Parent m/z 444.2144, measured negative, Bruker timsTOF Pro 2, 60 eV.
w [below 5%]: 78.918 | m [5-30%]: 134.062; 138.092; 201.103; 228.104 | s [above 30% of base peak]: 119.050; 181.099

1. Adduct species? [M+HCOO]-
2. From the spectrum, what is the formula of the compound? C22H29N3O4
3. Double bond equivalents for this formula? 10
4. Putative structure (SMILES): CC(NC(=O)N1CC2CC3CC2C1C3O)c1ccc(OCC(=O)NC2CC2)cc1
5. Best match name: N-(1-{4-[(cyclopropylcarbamoyl)methoxy]phenyl}ethyl)-2-hydroxy-4-azatricyclo[4.2.1.0,3,7]nonane-4-carboxamide
